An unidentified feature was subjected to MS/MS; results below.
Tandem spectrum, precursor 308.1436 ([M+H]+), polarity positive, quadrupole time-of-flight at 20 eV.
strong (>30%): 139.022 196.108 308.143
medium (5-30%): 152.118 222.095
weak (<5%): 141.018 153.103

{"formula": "C15H21N3O2S", "name": "1-[1-(5-ethylthiophene-2-carbonyl)piperidin-3-yl]imidazolidin-2-one", "smiles": "C1(N2CCNC2=O)CCCN(C(=O)c2ccc(CC)s2)C1"}
